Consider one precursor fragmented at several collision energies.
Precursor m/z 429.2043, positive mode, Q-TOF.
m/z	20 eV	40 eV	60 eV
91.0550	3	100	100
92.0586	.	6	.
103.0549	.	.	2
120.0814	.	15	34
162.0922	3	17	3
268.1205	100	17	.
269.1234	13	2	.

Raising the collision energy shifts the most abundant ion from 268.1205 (C14H14N5O+) to 91.0550 (C7H7+).
Adduct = [M+H]+
Fragments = 268.1205 C14H14N5O+, 162.0922 C10H12NO+, 120.0814 C8H10N+, 91.0550 C7H7+
Formula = C24H24N6O2
Smiles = CC(=O)Nc1cccc(C(C)N(Cc2ccccc2)C(=O)c2nc3nccc(C)n3n2)c1
Name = N-benzyl-N-[1-(3-acetamidophenyl)ethyl]-7-methyl-[1,2,4]triazolo[1,5-a]pyrimidine-2-carboxamide
